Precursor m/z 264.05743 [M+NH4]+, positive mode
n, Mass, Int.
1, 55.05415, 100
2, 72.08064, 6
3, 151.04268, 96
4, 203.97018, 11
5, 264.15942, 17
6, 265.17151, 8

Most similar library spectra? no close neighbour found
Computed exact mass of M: 246.0232
Which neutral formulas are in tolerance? C7H5ClF2N6 (+1.5 ppm), C6H14O6S2 (+1.7 ppm), C7H16ClO3PS (-4.2 ppm), C14H8ClFO (-4.7 ppm); 16 CHNOPSFCl formulas within 5 ppm
Provide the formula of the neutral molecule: C6H14O6S2
What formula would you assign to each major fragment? 151.04268 C5H11O3S+; 55.05415 C4H7+
Which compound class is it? Organic sulfonic acids and derivatives / Organosulfonic acids and derivatives
What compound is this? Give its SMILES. CS(=O)(=O)OCCCCOS(C)(=O)=O
Substance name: busulfan
MS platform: Orbitrap ID-X
Collision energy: 20% (normalized)
